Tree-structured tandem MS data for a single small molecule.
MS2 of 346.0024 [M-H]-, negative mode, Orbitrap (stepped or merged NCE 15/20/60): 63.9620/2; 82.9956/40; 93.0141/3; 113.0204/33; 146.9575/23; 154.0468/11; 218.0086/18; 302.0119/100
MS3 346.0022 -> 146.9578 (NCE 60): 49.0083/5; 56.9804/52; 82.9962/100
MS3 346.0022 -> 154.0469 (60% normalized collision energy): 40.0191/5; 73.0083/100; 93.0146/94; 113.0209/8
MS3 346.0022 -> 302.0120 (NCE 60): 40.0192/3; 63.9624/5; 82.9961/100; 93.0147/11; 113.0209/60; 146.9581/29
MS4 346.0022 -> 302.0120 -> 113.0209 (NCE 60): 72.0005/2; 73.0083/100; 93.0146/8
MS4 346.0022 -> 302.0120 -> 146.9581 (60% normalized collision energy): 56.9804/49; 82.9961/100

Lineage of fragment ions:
C13H10F2NO4S2- -(C9H7F2NO2)-> C4H3O2S2-
C13H10F2NO4S2- -(C5H4O4S2)-> C8H6F2N-
C13H10F2NO4S2- -(CO2)-> C12H10F2NO2S2- -(C6H7NO2S2)-> C6H3F2-
C13H10F2NO4S2- -(CO2)-> C12H10F2NO2S2- -(C8H7F2N)-> C4H3O2S2-
1. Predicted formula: C13H11F2NO4S2
2. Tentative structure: CC(NS(=O)(=O)c1ccsc1C(=O)O)c1ccc(F)c(F)c1
